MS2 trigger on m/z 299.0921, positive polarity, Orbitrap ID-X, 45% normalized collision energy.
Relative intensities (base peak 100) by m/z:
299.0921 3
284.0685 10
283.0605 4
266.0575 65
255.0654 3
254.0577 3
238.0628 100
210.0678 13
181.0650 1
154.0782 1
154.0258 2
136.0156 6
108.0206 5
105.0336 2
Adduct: [M+H]+
Candidate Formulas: C17H14O5 (+2.3 ppm), C9H15F5O5 (+2.9 ppm), C11H7FN10 (+3.0 ppm), C10H12ClFN8 (-3.1 ppm), C9H18N2O7S (+4.5 ppm); 21 CHNOPSFCl formulas within 5 ppm
Formula: C17H14O5
Fragments: 266.0575 C16H10O4+, 238.0628 C15H10O3+, 210.0678 C14H10O2+
Np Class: Shikimates and Phenylpropanoids > Flavonoids > Flavones
Smiles: COc1cc2oc(-c3ccccc3)cc(=O)c2c(O)c1OC
Name: Mosloflavone
